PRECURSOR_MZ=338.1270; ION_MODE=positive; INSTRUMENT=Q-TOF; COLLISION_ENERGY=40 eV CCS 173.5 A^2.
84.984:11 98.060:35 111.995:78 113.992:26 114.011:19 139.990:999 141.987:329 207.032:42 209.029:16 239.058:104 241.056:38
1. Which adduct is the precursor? [M+H]+
2. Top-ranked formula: C16H20ClN3O3
3. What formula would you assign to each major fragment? 239.058 C11H12ClN2O2+, 207.032 C10H8ClN2O+, 139.990 C6H3ClNO+, 111.995 C5H3ClN+, 98.060 C5H8NO+
4. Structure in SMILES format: C1CCN(C(=O)C2CC(OC)CN2C(=O)c2ccncc2Cl)C1
